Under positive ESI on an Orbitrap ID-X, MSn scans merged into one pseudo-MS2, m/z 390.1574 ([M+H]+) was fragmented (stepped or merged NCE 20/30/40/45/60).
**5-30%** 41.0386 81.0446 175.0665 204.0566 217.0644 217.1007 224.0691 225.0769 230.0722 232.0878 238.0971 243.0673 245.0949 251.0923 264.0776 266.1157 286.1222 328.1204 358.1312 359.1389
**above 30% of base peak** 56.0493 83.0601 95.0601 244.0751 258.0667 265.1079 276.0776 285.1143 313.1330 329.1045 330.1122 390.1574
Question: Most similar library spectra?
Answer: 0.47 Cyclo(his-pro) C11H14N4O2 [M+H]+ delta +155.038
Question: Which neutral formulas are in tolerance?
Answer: C18H20FN5O4 (+0.5 ppm), C16H22F3N5OS (+1.0 ppm), C20H24ClN3O3 (-1.3 ppm), C18H28FNO3S2 (+1.7 ppm), C21H27NO2S2 (+4.6 ppm); 51 CHNOPSFCl formulas within 5 ppm
Question: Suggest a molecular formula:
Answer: C18H20FN5O4
Question: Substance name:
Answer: Gemifloxacin
Question: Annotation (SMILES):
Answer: CON=C1CN(c2nc3c(cc2F)c(=O)c(C(=O)O)cn3C2CC2)CC1CN
